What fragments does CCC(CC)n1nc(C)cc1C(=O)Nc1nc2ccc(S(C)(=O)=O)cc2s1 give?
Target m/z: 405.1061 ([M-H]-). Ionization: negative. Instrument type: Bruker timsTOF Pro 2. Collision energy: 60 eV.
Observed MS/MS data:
81.0464:13[C4H5N2-] 110.0980:9 147.0020:4[C7H3N2S-] 148.0101:96[C7H4N2S-] 148.9935:3 149.0460:5 162.9972:10 173.9891:4[C8H2N2OS-] 174.9966:5 211.9723:4[C7H4N2O2S2-] 219.1254:36 225.9879:6[C8H6N2O2S2-] 226.9976:61 255.0355:2[C12H7N4OS-] 256.0434:44 268.0431:11 269.0507:8 282.0577:4 283.0659:3 326.1223:100[C17H18N4OS-]
Collision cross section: 204.9
